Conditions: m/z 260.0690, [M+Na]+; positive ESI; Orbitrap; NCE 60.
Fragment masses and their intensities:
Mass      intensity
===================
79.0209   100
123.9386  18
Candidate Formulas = C10H14F3NS (-0.5 ppm), C9H17Cl2N3 (-0.7 ppm), C12H12FNO3 (-1.4 ppm), C7H13ClFN5O (+2.2 ppm), C7H12F5NO2 (+4.0 ppm); 8 CHNOPSFCl formulas within 5 ppm
Formula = C12H12FNO3
